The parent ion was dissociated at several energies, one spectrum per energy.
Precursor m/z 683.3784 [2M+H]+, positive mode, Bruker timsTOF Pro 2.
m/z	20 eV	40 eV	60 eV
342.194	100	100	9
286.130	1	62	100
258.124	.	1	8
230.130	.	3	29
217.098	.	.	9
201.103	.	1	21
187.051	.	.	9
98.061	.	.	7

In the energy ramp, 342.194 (C18H24N5O2+) starts as the base peak and 286.130 (C14H16N5O2+) ends as it.
Fragments: 342.194 C18H24N5O2+; 286.130 C14H16N5O2+; 201.103 C12H13N2O+
Formula: C18H23N5O2
Smiles: CC(C)(C)n1cc(C(=O)Nc2ccc(C(=O)N3CCCC3)cc2)nn1
